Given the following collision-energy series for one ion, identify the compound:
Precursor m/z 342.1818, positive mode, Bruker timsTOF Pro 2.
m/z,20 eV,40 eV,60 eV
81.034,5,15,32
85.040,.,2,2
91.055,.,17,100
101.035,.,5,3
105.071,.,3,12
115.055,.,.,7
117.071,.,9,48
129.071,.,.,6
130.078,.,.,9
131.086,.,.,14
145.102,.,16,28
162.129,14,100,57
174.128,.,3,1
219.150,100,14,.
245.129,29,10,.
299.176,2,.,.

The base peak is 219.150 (C13H19N2O+) when the collision energy is low and 91.055 (C7H7+) when it is high.
Q: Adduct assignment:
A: [M+H]+
Q: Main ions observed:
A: 245.129 C14H17N2O2+; 219.150 C13H19N2O+; 162.129 C11H16N+; 145.102 C11H13+; 131.086 C10H11+; 117.071 C9H9+; 105.071 C8H9+; 91.055 C7H7+
Q: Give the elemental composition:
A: C19H23N3O3
Q: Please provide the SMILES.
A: O=C(CNC(=O)N1CCC(Cc2ccccc2)C1)NCc1ccco1
